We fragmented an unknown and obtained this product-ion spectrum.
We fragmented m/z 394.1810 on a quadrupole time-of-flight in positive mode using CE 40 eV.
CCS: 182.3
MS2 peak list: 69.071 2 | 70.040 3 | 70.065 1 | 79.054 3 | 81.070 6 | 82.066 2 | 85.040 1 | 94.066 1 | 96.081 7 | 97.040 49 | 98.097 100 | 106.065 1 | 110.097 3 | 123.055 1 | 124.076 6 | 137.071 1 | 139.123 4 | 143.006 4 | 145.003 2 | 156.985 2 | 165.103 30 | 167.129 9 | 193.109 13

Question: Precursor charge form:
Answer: [M+H]+
Question: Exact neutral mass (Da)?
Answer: 393.1732
Question: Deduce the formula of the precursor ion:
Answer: C19H26ClFN5O+
Question: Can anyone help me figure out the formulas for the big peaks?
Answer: 193.109 C9H13N4O+; 98.097 C6H12N+; 97.040 C4H5N2O+
Question: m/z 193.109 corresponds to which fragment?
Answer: C9H13N4O+
Question: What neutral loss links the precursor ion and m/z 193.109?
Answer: C10H13ClFN
Question: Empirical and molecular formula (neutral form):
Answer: C19H25ClFN5O
Question: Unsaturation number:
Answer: 9
Question: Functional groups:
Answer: urea; benzene ring; piperidine; aryl fluoride; aryl chloride
Question: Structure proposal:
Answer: CC(C)(CNC(=O)N1CCC(Cn2ccnn2)CC1)c1ccc(F)cc1Cl
